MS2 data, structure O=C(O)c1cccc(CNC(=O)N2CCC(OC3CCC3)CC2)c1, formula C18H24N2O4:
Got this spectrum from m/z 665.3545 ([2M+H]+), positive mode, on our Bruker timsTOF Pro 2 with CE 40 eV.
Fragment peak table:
84.0807:35 <C5H10N+>,128.0706:14 <C6H10NO2+>,134.0606:10 <C8H8NO+>,138.1279:51 <C9H16N+>,156.1385:15 <C9H18NO+>,182.1181:37 <C10H16NO2+>,243.1142:11 <C14H15N2O2+>,261.1237:69 <C14H17N2O3+>,279.1344:15 <C14H19N2O4+>,333.1813:100 <C18H25N2O4+>
